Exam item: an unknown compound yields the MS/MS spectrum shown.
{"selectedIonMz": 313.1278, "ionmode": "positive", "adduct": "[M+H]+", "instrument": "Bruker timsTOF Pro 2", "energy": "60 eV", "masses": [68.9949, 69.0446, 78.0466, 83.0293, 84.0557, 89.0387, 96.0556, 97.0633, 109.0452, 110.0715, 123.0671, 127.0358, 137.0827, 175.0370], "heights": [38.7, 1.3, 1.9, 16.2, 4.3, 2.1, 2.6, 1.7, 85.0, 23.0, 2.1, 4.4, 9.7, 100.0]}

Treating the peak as [M+H]+ leaves a neutral of 313.1278 - 1.0073 = 312.1205 Da.
Of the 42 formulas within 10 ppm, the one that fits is C14H15F3N4O (+2.3 ppm, RDBE 8).
Peak-by-peak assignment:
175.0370 C8H6F3O+, loss of C6H10N4
137.0827 C6H9N4+, loss of C8H7F3O
127.0358 C7H5F2+, loss of C7H11FN4O
110.0715 C5H8N3+, loss of C9H8F3NO
68.9949 CF3+, loss of C13H16N4O
Observed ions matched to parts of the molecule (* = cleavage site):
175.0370 *Cc1ccc(OC(F)(F)F)cc1
137.0827 *N1CCn2c(C)nnc2C1
68.9949 *C(F)(F)F
The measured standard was 3-methyl-7-{[4-(trifluoromethoxy)phenyl]methyl}-5H,6H,7H,8H-[1,2,4]triazolo[4,3-a]pyrazine (C14H15F3N4O), SMILES Cc1nnc2n1CCN(Cc1ccc(OC(F)(F)F)cc1)C2.
